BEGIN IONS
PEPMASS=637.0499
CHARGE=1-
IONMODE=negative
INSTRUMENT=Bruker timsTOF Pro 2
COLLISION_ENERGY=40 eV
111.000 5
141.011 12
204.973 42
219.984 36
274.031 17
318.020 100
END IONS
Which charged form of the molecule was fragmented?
[2M-H]-
Write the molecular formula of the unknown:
C12H14ClNO5S
SMILES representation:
COc1ccc(Cl)cc1S(=O)(=O)NC1CC(C(=O)O)C1
Which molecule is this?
3-(5-chloro-2-methoxybenzenesulfonamido)cyclobutane-1-carboxylic acid
